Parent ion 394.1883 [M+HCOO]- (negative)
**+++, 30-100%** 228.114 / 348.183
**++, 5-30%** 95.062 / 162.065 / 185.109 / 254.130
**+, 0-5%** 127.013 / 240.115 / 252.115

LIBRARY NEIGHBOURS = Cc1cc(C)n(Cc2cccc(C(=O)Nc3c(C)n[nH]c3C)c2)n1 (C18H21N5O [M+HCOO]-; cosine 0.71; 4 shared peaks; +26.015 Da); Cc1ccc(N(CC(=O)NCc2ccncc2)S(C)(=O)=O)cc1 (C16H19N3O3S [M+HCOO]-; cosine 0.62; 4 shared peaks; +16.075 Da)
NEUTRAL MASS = 349.1903
FORMULA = C20H23N5O
FRAGMENTS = 348.183 C20H22N5O-; 254.130 C15H16N3O-; 228.114 C13H14N3O-; 185.109 C12H13N2-; 95.062 C5H7N2-
NEUTRAL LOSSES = CH2O2 (formic acid from the adduct) to 348.183
RDBE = 12
SMILES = Cc1cc(C)n(Cc2cccc(C(=O)NC3CCc4[nH]ncc4C3)c2)n1
NAME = 3-[(3,5-dimethyl-1H-pyrazol-1-yl)methyl]-N-(4,5,6,7-tetrahydro-1H-indazol-5-yl)benzamide
INSTRUMENT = Bruker timsTOF Pro 2
COLLISION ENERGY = 40 eV
CCS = 199.2
